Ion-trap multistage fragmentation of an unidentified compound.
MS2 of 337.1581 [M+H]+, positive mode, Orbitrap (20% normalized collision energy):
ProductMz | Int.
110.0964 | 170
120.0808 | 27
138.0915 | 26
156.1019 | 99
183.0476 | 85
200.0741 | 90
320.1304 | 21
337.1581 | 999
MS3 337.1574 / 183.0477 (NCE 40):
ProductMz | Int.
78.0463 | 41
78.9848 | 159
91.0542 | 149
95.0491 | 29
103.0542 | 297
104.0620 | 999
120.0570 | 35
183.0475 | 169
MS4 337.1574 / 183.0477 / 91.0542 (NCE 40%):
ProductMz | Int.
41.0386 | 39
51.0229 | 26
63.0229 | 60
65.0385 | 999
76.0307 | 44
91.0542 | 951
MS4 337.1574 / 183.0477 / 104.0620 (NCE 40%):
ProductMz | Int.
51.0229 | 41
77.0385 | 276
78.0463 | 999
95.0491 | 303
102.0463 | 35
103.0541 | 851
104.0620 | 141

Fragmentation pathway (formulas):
C17H25N2O3S+, minus C8H14N2O gives C9H11O2S+, minus C2H4O2S gives C7H7+
C17H25N2O3S+, minus C8H14N2O gives C9H11O2S+, minus CH3O2S gives C8H8+
Q: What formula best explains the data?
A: C17H24N2O3S
Q: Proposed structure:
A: CS(=O)(=O)c1ccccc1CCNC(=O)C12CCCC1NCC2
